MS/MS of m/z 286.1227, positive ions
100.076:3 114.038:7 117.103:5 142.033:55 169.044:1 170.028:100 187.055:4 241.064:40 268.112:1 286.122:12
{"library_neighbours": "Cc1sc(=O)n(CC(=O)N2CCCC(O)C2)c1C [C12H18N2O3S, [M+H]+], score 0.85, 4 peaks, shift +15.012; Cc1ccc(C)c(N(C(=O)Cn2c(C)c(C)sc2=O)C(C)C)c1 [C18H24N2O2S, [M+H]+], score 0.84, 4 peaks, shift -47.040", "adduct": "[M+H]+", "formula": "C12H19N3O3S", "precursor_ion": "C12H20N3O3S+", "fragments": "241.064 C10H13N2O3S+, 170.028 C7H8NO2S+, 142.033 C6H8NOS+, 117.103 C5H13N2O+, 114.038 C5H8NS+", "neutral_losses": "C2H7N (dimethylamine or ethylamine) to 241.064", "smiles": "O=C(CCNC(=O)Cn1c(C)c(C)sc1=O)N(C)C", "instrument": "Bruker timsTOF Pro 2", "collision_energy": "20 eV", "ccs": "164.1"}
